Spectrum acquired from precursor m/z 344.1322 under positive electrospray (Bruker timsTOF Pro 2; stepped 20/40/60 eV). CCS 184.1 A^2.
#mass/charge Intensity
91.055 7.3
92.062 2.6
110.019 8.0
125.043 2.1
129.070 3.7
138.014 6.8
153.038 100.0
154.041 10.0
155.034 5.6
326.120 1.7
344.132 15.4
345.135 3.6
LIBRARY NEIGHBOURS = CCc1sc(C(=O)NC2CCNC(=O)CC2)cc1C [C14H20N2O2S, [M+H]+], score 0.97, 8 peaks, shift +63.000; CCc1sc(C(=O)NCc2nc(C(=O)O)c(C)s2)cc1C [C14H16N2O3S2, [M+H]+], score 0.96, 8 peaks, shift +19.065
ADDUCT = [M+H]+
FORMULA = C19H21NO3S
PRECURSOR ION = C19H22NO3S+
FRAGMENTS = 153.038 C8H9OS+; 138.014 C7H6OS+; 129.070 C10H9+; 110.019 C6H6S+; 91.055 C7H7+
SMILES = c1cccc(C2CN(C(=O)c3cc(C)c(CC)s3)CC2C(=O)O)c1
